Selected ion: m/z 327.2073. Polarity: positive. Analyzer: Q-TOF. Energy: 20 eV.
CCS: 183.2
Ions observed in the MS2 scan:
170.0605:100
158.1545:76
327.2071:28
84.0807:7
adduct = [M+H]+
formula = C20H26N2O2
fragments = 170.0605 C11H8NO+; 158.1545 C9H20NO+; 84.0807 C5H10N+
diagnostic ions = 84.0807 = tetrahydropyridinium (piperidine type)
name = 4-(2-methylpropoxy)-1-(4-phenyl-1H-pyrrole-3-carbonyl)piperidine
smiles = c1(-c2c[nH]cc2C(=O)N2CCC(OCC(C)C)CC2)ccccc1
